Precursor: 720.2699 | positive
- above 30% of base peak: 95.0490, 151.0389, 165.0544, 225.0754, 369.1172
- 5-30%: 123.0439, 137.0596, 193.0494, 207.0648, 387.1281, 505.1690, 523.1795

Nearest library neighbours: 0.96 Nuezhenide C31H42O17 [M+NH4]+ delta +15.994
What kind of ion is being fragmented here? [M+NH4]+
Write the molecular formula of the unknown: C31H42O18
Double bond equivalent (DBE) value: 11
Which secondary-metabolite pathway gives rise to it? Terpenoids / Monoterpenoids
Proposed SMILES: CC=C1C(OC2OC(CO)C(O)C(O)C2O)OC=C(C(=O)OC)C1CC(=O)OCC1OC(OCCc2ccc(O)c(O)c2)C(O)C(O)C1O
Can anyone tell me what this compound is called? Neonuezhenide
Most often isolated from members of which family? Oleaceae
Instrument: Orbitrap ID-X
CE: NCE 15/20/60 merged
